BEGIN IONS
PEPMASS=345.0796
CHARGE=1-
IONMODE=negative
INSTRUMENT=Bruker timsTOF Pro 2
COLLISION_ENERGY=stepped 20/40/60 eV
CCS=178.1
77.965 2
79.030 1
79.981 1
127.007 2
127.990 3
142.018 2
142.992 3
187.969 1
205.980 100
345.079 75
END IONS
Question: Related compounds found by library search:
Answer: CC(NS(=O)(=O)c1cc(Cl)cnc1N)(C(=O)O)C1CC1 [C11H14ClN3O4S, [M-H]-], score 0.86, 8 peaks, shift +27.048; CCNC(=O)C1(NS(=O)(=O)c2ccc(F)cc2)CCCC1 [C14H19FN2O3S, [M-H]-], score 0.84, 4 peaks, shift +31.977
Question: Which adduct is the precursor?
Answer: [M-H]-
Question: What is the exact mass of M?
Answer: 346.0866
Question: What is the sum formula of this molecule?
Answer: C13H19ClN4O3S
Question: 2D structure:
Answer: CC(C)(C)N1CC(NS(=O)(=O)c2cc(Cl)cnc2N)CC1=O
